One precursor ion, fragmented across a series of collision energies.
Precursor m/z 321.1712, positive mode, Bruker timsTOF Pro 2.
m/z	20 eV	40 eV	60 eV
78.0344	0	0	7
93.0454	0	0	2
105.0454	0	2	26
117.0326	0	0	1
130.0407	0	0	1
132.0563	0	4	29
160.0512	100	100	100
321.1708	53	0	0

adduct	[M+H]+
fragments	160.0512 C8H6N3O+, 132.0563 C7H6N3+
formula	C19H20N4O
smiles	Cc1ccn2ncc(C(=O)N3CCC(c4ccccc4C)C3)c2n1
